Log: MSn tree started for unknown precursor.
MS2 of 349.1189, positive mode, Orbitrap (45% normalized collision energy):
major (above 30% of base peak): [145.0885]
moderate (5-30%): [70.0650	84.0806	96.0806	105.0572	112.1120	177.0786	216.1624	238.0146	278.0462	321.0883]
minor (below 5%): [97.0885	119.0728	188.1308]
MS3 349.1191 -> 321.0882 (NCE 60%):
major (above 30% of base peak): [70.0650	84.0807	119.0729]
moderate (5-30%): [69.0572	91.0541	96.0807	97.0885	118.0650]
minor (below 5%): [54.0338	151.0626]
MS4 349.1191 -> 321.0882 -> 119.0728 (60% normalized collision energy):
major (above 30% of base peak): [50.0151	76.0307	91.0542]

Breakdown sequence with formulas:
C15H20F3N2O2S+ -(C2H4)-> C13H16F3N2O2S+ -(C5H7F3NO2S)-> C8H9N+
{"adduct": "[M+H]+", "formula": "C15H19F3N2O2S", "smiles": "C1CCCN1C1CCN(c2ccc(S(=O)(=O)C(F)(F)F)cc2)C1"}
